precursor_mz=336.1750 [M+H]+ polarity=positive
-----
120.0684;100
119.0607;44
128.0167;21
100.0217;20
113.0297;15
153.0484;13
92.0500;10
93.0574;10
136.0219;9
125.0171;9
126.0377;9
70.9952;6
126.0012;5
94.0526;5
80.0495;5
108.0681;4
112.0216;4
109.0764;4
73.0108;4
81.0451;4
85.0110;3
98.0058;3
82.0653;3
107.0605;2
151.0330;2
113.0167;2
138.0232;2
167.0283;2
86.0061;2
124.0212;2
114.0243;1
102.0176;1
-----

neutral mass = 335.1667
candidate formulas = C17H25N3O2S (+2.9 ppm), C19H26ClNO2 (+7.5 ppm), C14H26F5NS (-8.6 ppm); 35 CHNOPSFCl formulas within 10 ppm
formula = C17H25N3O2S
smiles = CC(=O)N(c1nc(CN(CC2CCOC2)C2CC2)cs1)C1CC1
instrument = Bruker timsTOF Pro 2
collision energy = 60 eV
ccs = 175.2
